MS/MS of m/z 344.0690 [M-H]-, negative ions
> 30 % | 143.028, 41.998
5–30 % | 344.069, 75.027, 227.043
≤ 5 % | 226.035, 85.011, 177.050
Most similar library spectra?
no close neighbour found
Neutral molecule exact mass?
345.0759
Possible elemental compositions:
C14H14F3N3O2S (+1.1 ppm), C9H18ClFN5O4P (-1.8 ppm), C14H17FNO6P (-4.3 ppm); 49 CHNOPSFCl formulas within 5 ppm
Formula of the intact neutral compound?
C14H14F3N3O2S
Main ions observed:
143.028 C5H7N2OS-; 75.027 C3H7S-; 41.998 CNO-
Molecular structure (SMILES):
CCCSc1nnc(CNC(=O)c2cccc(C(F)(F)F)c2)o1
Which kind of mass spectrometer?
Orbitrap ID-X
Collision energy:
stepped or merged NCE 15/20/60
